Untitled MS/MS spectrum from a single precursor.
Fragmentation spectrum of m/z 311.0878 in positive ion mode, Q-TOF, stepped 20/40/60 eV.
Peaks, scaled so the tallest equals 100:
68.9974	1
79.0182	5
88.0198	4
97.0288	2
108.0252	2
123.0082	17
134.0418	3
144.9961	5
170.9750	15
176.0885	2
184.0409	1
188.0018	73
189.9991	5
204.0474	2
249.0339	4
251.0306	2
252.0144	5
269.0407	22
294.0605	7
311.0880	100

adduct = [M+H]+
formula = C11H16F2N2O4S
smiles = CCCN(CC(F)F)C(=O)c1cc(S(N)(=O)=O)c(C)o1
